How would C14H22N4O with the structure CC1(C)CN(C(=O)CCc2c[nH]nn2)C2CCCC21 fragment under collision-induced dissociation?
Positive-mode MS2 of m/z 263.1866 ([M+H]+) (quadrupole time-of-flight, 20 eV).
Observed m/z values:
96.045 2
109.102 4
123.117 4
124.051 14
140.144 34
166.123 5
235.181 40
263.187 100
